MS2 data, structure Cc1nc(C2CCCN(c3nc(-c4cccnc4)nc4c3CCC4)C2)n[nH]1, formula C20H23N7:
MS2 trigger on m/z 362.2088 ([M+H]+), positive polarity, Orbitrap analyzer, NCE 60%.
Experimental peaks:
94.0651 9
109.0760 13 C6H9N2+
110.0601 10
135.0792 10 C7H9N3+
136.0869 10 C7H10N3+
150.1026 100 C8H12N3+
196.0870 22 C12H10N3+
213.1137 64 C12H13N4+
225.1136 23 C13H13N4+
239.1293 6 C14H15N4+
251.1293 7 C15H15N4+
279.1607 9 C17H19N4+
